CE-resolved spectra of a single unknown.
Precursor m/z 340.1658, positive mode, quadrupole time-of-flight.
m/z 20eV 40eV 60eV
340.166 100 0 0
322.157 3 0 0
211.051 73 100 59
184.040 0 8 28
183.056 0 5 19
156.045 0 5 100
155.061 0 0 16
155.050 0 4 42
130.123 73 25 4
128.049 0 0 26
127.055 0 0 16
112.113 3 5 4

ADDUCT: [M+H]+
FRAGMENTS: 211.051 C12H7N2O2+; 183.056 C11H7N2O+; 155.061 C10H7N2+; 130.123 C7H16NO+
FORMULA: C19H21N3O3
SMILES: C(=O)(c1c[nH]nc1-c1cc2ccccc2o1)N1CCCCC(CO)C1
